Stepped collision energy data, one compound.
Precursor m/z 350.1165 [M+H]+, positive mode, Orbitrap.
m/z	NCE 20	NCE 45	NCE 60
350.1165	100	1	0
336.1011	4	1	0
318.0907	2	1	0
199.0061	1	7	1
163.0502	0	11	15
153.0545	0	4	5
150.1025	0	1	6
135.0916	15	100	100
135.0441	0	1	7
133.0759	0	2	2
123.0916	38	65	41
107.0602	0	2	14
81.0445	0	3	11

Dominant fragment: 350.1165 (C16H20N3O4S+) at low energy, 135.0916 (C8H11N2+) at high energy.
1. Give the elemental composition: C16H19N3O4S
2. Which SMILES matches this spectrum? COC(=O)c1ccc(S(=O)(=O)NCc2cnn3c2CCCC3)cc1
